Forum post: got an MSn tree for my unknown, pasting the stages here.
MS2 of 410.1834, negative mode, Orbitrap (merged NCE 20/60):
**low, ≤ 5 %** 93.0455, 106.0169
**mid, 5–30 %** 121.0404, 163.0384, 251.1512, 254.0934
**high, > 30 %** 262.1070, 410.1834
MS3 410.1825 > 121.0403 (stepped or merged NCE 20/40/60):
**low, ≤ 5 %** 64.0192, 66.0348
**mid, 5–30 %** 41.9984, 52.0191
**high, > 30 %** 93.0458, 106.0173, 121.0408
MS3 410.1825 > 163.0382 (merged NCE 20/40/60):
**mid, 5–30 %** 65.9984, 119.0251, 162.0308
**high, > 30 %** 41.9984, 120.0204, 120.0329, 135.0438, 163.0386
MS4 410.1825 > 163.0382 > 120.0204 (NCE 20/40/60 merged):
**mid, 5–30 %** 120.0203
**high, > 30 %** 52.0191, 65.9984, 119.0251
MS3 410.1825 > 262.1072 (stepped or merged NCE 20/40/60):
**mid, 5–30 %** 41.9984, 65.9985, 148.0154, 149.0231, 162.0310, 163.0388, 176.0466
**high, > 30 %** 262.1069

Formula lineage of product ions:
C21H24N5O4- -(C14H19N2O2)-> C7H5N3O2- -(C2H3O)-> C5H2N3O-
C21H24N5O4- -(C9H10NO)-> C12H14N4O3-
{"adduct": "[M-H]-", "formula": "C21H25N5O4", "smiles": "Cc1ccc(-n2c(=O)[nH]c3c(C(=O)NCCN4CCOCC4)cn(C)c3c2=O)cc1"}
